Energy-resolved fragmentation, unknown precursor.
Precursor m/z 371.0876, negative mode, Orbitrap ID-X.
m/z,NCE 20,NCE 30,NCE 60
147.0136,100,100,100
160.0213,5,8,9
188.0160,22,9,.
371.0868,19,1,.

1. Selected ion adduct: [M-H]-
2. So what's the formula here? C19H20N2O2S2
3. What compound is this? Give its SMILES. O=C(CSc1c[nH]c2ccccc12)N1CCSC(c2ccco2)CC1
